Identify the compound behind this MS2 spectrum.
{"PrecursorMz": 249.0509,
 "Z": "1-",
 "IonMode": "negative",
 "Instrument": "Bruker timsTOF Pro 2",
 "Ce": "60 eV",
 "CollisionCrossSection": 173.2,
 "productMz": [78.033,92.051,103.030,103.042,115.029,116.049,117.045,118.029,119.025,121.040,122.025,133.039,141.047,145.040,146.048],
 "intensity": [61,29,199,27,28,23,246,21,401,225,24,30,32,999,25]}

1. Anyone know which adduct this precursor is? [M-H]-
2. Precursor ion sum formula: C11H9N2O5-
3. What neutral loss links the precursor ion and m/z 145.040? C3H4O4
4. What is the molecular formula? C11H10N2O5
5. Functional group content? carboxylic acid, lactone, amide, pyridine
6. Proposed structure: c1(C(=O)NC2COC(=O)C2)ccc(C(=O)O)cn1
